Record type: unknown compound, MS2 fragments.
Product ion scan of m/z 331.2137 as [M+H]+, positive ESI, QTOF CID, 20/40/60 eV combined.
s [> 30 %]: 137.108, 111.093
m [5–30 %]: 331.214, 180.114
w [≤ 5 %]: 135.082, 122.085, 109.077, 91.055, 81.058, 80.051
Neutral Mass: 330.2056
Precursor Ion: C18H27N4O2+
Fragments: 180.114 C9H14N3O+; 137.108 C8H13N2+; 135.082 C9H11O+; 111.093 C6H11N2+
Diagnostic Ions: 91.055 = benzyl/tropylium
Formula: C18H26N4O2
Rdbe: 8
Groups: urea; benzene ring; pyrazole
Smiles: CCOc1ccccc1CNC(=O)NC(C)c1c(C)nn(C)c1C
Name: 1-[(2-ethoxyphenyl)methyl]-3-[1-(1,3,5-trimethyl-1H-pyrazol-4-yl)ethyl]urea
